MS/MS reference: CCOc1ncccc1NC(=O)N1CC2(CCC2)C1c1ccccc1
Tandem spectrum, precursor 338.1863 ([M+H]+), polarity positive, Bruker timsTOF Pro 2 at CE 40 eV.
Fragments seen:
short (up to 5%) | 119.0245 [C6H3N2O+]	109.0402 [C5H5N2O+]	93.0454 [C5H5N2+]	165.0663 [C8H9N2O2+]
medium (5 to 30%) | 111.0558 [C5H7N2O+]	129.0703 [C10H9+]	91.0548 [C7H7+]
tall (over 30%) | 137.0352 [C6H5N2O2+]
CCS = 183.1
